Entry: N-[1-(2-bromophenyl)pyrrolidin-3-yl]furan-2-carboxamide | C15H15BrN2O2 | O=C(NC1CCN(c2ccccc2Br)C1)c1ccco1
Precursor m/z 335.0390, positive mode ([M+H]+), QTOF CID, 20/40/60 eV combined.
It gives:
(95.0131, 59) = C5H3O2+
(104.0501, 21) = C7H6N+
(105.0578, 12) = C7H7N+
(117.0578, 26) = C8H7N+
(130.0656, 32) = C9H8N+
(144.0812, 37) = C10H10N+
(145.0891, 100) = C10H11N+
(154.9498, 23) = C6H4Br+
(181.9606, 30) = C7H5BrN+
(183.9763, 28) = C7H7BrN+
(224.0050, 46)
(335.0395, 96) = C15H16BrN2O2+
Ion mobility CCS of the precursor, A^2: 163.0
